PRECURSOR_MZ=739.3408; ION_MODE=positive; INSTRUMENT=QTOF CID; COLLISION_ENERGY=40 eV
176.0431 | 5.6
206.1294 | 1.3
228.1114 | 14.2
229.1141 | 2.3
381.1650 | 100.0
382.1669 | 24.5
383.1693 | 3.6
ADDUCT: [2M+Na]+
FORMULA: C17H22N6O3
PRECURSOR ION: C34H44N12NaO6+
FRAGMENTS: 381.1650 C17H22N6NaO3+, 228.1114 C11H15N3NaO+, 176.0431 C6H7N3NaO2+
SMILES: CCc1cc(O)nc(CN2CCCC2c2nc(C(=O)NC3CC3)no2)n1
